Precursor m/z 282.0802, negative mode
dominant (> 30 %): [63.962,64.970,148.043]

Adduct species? [M-H]-. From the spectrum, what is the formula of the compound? C13H17NO4S. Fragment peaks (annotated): 148.043 C5H10NO2S-, 64.970 HO2S-, 63.962 O2S-. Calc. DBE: 6. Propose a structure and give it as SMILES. Cc1ccc(S(=O)(=O)N2CCCCC2)cc1C(=O)O. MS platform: Orbitrap ID-X. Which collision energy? NCE 60.
